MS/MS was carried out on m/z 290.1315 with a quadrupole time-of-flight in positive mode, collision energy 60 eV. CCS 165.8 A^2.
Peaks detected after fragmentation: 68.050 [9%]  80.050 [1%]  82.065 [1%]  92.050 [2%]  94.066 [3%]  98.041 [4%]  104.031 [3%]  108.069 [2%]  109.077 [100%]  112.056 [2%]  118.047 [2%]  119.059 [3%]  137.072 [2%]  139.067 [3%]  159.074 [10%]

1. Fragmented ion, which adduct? [M+H]+
2. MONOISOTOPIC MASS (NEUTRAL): 289.1238
3. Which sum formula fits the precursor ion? C12H18F2N3O3+
4. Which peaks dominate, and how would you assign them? 159.074 C7H9F2N2+, 139.067 C7H8FN2+, 94.066 C6H8N+, 68.050 C4H6N+
5. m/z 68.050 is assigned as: C4H6N+
6. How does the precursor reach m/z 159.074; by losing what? C5H9NO3
7. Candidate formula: C12H17F2N3O3
8. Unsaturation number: 5
9. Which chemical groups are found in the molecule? ester, amide, methoxy, pyrazole
10. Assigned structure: COC(=O)C(C)NC(=O)Cc1c(C)nn(C(F)F)c1C
